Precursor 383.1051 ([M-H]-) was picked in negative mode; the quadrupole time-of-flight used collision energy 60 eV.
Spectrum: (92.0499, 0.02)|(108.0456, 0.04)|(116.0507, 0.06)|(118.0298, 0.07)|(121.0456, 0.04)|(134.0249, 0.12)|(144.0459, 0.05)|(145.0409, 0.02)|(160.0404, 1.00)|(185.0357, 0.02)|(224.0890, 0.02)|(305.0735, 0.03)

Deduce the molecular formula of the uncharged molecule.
C20H17FN2O5
Q: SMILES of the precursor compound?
CC1Oc2c(cccc2C(=O)N2CCc3c(F)ccc(C(=O)O)c3C2)NC1=O
